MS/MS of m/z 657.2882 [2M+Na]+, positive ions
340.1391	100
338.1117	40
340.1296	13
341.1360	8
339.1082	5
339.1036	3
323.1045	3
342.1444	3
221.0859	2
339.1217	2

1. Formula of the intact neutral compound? C15H19N5O3
2. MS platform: Bruker timsTOF Pro 2
3. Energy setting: 40 eV
4. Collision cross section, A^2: 235.7
